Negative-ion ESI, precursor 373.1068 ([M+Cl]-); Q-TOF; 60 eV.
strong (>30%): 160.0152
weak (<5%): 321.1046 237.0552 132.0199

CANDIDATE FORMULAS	C18H18N4O3 (-1.5 ppm), C11H24ClN6O2P (-3.8 ppm), C14H26O7S (-7.5 ppm); 56 CHNOPSFCl formulas within 10 ppm
FORMULA	C18H18N4O3
FRAGMENTS	160.0152 C7H2N3O2-
SMILES	c1ccc(C(=O)Nc2cnc3onc(C)c3c2)cc1C(=O)NCCC
